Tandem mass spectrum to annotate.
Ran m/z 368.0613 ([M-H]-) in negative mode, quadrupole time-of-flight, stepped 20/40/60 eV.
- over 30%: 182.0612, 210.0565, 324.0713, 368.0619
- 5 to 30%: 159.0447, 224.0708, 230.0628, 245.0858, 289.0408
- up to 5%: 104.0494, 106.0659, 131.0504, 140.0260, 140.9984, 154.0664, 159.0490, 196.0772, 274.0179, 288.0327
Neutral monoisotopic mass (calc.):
369.0682
Precursor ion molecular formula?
C16H15FNO6S-
Label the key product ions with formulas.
324.0713 C15H15FNO4S-; 289.0408 C14H11NO4S-; 159.0490 C7H11O2S-; 106.0659 C7H8N-
What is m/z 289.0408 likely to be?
C14H11NO4S-
What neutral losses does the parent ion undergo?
CO2 (carbon dioxide) to 324.0713
Identify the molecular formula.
C16H16FNO6S
Sum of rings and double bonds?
9
Moieties:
carboxylic acid, methoxy, aniline nitrogen, sulfonamide, benzene ring, aryl fluoride
Suggested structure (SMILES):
COc1cc(F)c(S(=O)(=O)Nc2ccc(C)cc2C(=O)O)cc1OC
